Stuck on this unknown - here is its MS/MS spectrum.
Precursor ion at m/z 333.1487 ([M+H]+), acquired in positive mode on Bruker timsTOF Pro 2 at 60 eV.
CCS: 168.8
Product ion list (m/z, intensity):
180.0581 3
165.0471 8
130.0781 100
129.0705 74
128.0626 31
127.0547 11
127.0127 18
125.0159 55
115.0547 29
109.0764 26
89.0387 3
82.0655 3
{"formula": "C17H21ClN4O", "smiles": "Cn1cc(CCNC(=O)N2CCCC2c2cccc(Cl)c2)cn1"}
